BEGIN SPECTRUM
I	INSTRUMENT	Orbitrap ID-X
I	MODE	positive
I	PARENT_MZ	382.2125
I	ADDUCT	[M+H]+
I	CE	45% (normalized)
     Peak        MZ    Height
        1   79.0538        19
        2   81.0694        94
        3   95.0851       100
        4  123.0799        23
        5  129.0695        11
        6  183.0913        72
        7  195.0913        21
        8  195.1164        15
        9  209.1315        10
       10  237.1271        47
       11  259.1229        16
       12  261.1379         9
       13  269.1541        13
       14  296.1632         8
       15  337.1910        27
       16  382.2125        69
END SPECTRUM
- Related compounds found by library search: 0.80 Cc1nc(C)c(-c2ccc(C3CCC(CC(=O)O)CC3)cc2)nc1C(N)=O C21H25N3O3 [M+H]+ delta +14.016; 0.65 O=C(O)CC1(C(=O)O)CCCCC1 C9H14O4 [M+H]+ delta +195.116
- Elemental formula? C22H27N3O3
- Determine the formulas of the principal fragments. 337.1910 C21H25N2O2+; 259.1229 C18H15N2+; 195.0913 C13H11N2+; 183.0913 C12H11N2+; 123.0799 C8H11O+; 95.0851 C7H11+; 81.0694 C6H9+; 79.0538 C6H7+
- SMILES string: COC(=O)CC1CCC(c2ccc(-c3nc(C(N)=O)c(C)nc3C)cc2)CC1
